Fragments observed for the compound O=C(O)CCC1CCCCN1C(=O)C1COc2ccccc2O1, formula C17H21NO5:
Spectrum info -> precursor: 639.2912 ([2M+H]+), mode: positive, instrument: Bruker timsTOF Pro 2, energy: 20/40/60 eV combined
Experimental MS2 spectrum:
strong (>30%): 140.108 [C8H14NO+] 320.149 [C17H22NO5+]
weak (<5%): 135.045 [C8H7O2+] 302.139 [C17H20NO4+]
CCS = 232.4
